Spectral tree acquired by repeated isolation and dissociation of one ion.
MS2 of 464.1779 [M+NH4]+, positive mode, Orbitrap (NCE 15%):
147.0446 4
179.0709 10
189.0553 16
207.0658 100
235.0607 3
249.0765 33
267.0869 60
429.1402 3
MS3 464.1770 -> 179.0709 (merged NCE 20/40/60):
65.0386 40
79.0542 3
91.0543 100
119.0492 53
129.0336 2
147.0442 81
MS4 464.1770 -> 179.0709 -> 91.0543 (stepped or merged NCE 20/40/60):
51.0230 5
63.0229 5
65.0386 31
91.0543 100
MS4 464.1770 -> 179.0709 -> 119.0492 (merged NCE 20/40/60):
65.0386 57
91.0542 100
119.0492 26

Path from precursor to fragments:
C19H30NO12+ -(C9H19NO9)-> C10H11O3+ -(C3H4O3)-> C7H7+
C19H30NO12+ -(C9H19NO9)-> C10H11O3+ -(C2H4O2)-> C8H7O+
- Which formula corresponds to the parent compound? C19H26O12
- Which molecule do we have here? Daphylloside
- What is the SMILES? COC(=O)C1=COC(OC2OC(CO)C(O)C(O)C2O)C2C(COC(C)=O)=CC(O)C12
